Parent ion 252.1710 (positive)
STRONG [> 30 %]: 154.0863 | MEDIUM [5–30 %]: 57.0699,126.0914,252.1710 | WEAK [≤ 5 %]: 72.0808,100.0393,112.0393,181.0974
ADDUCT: [M+H]+
FORMULA: C13H21N3O2
DIAGNOSTIC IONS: 57.0699 = butyl cation
SMILES: CC(C)(C)c1noc(CCC(=O)N2CCCC2)n1
INSTRUMENT: Orbitrap ID-X
COLLISION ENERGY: NCE 30%
